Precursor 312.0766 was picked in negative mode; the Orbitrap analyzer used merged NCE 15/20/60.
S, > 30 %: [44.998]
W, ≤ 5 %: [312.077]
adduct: [M+HCOO]-
candidate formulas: C7H11F2N5O4 (+1.8 ppm), C12H14ClN3O2 (+3.5 ppm), C10H10F5N3 (-4.1 ppm), C18H9N3 (-4.7 ppm); 13 CHNOPSFCl formulas within 5 ppm
formula: C12H14ClN3O2
smiles: OCC1CC(n2ccc3c(Cl)ncnc32)CC1O
